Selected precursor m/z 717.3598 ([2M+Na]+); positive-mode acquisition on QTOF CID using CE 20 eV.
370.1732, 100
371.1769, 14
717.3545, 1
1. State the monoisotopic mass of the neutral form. 347.1845
2. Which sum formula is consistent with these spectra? C18H25N3O4
